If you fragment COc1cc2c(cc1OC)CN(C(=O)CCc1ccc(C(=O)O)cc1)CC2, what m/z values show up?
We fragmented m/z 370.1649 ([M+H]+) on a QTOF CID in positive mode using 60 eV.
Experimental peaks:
mz,intensity,formula
105.0702,100,C8H9+
165.0918,85,C10H13O2+
103.0544,83,C8H7+
150.0680,65,C9H10O2+
131.0497,61,C9H7O+
135.0444,59,C8H7O2+
107.0495,52,C7H7O+
77.0388,44,C6H5+
79.0543,43,C6H7+
134.0729,27,C9H10O+
149.0600,23,C9H9O2+
133.0653,21,C9H9O+
CCS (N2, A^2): 186.1
